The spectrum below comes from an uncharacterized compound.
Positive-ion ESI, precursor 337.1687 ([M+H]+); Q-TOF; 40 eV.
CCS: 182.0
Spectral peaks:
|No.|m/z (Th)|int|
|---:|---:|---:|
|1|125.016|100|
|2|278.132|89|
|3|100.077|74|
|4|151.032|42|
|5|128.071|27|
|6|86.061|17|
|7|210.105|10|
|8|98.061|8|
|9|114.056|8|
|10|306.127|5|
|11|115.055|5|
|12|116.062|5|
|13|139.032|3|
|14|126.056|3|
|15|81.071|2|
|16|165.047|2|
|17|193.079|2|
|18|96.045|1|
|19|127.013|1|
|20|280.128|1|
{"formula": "C18H25ClN2O2", "smiles": "CNC(=O)CCCC(=O)N1CCCCCC1c1ccc(Cl)cc1"}
